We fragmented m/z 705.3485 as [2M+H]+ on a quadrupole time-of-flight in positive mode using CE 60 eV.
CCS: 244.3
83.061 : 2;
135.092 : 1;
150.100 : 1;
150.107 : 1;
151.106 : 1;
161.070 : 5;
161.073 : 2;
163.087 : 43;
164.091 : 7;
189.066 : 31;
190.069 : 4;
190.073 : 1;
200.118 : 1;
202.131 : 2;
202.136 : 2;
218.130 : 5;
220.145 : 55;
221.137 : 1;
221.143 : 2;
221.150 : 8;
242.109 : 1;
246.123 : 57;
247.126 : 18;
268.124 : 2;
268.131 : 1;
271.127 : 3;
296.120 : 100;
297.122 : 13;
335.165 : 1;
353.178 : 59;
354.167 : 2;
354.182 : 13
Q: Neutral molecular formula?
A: C17H22F2N4O2
Q: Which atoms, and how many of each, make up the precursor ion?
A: C34H45F4N8O4+
Q: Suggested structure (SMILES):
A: C1C(NC(=O)C2CCC(=O)N(C3CC3)C2c2nccn2C)CC1(F)F
